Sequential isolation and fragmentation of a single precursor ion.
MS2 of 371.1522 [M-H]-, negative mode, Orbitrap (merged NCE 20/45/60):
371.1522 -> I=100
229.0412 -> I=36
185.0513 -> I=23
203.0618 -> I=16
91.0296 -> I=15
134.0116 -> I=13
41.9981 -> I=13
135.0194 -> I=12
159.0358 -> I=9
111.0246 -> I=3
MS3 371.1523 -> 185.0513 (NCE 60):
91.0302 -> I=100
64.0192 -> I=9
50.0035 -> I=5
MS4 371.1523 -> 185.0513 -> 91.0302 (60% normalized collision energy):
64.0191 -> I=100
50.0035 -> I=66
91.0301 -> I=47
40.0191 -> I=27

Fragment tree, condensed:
C19H20FN4O3- -(C8H14N2O3)-> C11H6FN2- -(C6H3F)-> C5H3N2-
Formula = C19H21FN4O3
Smiles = O=C(Nc1ccc(Oc2ccc(F)cc2)nc1)N1CCN2CCOCC2C1
